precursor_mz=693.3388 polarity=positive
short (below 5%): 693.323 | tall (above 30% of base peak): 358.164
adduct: [2M+Na]+
formula: C19H21N5O
fragments: 358.164 C19H21N5NaO+
instrument: Bruker timsTOF Pro 2
collision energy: 20 eV
ccs: 283.6
